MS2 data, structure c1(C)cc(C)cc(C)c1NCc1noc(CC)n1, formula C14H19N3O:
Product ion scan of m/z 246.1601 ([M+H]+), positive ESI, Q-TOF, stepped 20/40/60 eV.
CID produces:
- 77.0392 : 7 (C6H5+)
- 91.0547 : 20
- 103.0548 : 5 (C8H7+)
- 104.0613 : 5 (C8H8+)
- 117.0703 : 5 (C9H9+)
- 119.0855 : 22 (C9H11+)
- 120.0821 : 25 (C8H10N+)
- 131.0702 : 5
- 134.0969 : 10 (C9H12N+)
- 135.1044 : 23 (C9H13N+)
- 146.0956 : 10 (C10H12N+)
- 147.0935 : 5
- 148.1124 : 100 (C10H14N+)
- 157.0764 : 5
- 158.0834 : 8
- 173.1075 : 8
- 174.1035 : 18 (C10H12N3+)
- 190.1341 : 11 (C11H16N3+)
- 231.1369 : 22 (C13H17N3O+)
- 246.1605 : 4 (C14H20N3O+)
